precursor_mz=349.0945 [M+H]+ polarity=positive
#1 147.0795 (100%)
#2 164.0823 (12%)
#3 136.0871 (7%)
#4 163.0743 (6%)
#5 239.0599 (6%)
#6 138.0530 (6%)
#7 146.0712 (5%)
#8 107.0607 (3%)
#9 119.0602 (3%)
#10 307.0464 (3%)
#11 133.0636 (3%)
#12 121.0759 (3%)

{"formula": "C13H15F3N4O2S", "precursor_ion": "C13H16F3N4O2S+", "fragments": "239.0599 C9H11N4O2S+; 146.0712 C8H8N3+; 138.0530 C5H7F3N+", "groups": "sulfonamide; pyridine; pyrazole; trifluoromethyl", "smiles": "c12ncc(S(=O)(=O)N(CC=C)CC(F)(F)F)cc1c(C)nn2C", "instrument": "Bruker timsTOF Pro 2", "collision_energy": "40 eV", "ccs": "172.1"}
